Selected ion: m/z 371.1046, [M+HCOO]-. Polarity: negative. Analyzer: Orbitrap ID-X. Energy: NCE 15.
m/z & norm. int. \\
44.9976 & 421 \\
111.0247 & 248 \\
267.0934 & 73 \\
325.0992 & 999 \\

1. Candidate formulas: C10H16F6N2O3 (-0.4 ppm), C18H15FN2O3 (-0.8 ppm), C15H19ClF4O (+1.0 ppm); 32 CHNOPSFCl formulas within 5 ppm
2. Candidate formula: C18H15FN2O3
3. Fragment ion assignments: 325.0992 C18H14FN2O3-, 111.0247 C6H4FO-
4. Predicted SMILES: O=C(COc1ccc(F)cc1)NCc1ccnc(-c2ccco2)c1
